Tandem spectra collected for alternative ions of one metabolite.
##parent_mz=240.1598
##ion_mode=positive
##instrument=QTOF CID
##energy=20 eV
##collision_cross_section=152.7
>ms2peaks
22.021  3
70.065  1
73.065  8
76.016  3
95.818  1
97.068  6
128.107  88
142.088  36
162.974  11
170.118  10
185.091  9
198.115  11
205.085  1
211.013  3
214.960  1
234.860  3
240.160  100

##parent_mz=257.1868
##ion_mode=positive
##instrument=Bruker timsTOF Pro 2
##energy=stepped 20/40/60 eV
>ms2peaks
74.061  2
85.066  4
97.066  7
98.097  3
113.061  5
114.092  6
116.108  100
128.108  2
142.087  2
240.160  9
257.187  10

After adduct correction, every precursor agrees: 256.1791 from 240.1598 as [M+H-NH3]+; 256.1795 from 257.1868 as [M+H]+.
Question: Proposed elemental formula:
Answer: C13H24N2O3
Question: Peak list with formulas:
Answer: from the [M+H-NH3]+ precursor, 198.115 C10H16NO3+; 170.118 C9H16NO2+; 142.088 C7H12NO2+; 128.107 C7H14NO+; 73.065 C4H9O+
Question: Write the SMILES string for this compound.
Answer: CCC1CN(C(=O)C2(CN)CCOCC2)CCO1
Question: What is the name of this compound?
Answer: 1-[4-(2-ethylmorpholine-4-carbonyl)oxan-4-yl]methanamine
